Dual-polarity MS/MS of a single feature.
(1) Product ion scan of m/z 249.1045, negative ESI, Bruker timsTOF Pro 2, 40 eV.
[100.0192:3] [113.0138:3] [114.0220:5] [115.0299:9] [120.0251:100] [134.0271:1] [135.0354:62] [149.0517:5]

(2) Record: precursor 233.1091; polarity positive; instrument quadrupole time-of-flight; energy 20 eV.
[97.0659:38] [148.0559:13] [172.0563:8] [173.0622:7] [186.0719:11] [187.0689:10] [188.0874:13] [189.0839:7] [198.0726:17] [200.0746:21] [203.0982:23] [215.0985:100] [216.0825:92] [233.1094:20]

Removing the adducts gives 250.1118 from 249.1045 as [M-H]-; 250.1124 from 233.1091 as [M+H-H2O]+.
{"formula": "C13H15FN2O2", "fragments": "from the [M+H-H2O]+ precursor, 216.0825 C13H11FNO+; 215.0985 C13H12FN2+; 203.0982 C12H12FN2+; 200.0746 C12H9FN2+; 97.0659 C6H9O+", "smiles": "N#Cc1c(F)cccc1NCC1(O)CCOCC1"}
